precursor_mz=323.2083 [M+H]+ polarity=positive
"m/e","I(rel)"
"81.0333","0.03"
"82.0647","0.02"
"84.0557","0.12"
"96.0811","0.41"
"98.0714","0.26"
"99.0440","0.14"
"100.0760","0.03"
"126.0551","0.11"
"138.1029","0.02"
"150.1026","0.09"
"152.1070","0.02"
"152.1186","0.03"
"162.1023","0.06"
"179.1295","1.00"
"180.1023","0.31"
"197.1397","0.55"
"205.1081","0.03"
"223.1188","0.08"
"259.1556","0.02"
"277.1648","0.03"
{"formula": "C16H26N4O3", "fragments": "197.1397 C9H17N4O+; 180.1023 C10H14NO2+; 179.1295 C9H15N4+; 98.0714 C4H8N3+; 96.0811 C6H10N+", "name": "1-(3-ethoxycyclobutanecarbonyl)-3-[(4-methyl-4H-1,2,4-triazol-3-yl)methyl]piperidin-3-ol", "smiles": "CCOC1CC(C(=O)N2CCCC(O)(Cc3nncn3C)C2)C1", "instrument": "Bruker timsTOF Pro 2", "collision_energy": "40 eV", "ccs": "176.3"}
